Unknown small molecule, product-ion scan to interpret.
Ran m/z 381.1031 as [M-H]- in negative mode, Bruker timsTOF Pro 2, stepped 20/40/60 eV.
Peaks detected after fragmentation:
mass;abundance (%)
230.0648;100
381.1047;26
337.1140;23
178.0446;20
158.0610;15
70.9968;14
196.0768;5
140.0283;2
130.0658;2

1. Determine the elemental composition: C19H18N4O3S
2. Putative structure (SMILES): n1cc(-c2nc(C)c(C(=O)N3Cc4ccccc4CC3C(=O)O)s2)cn1C
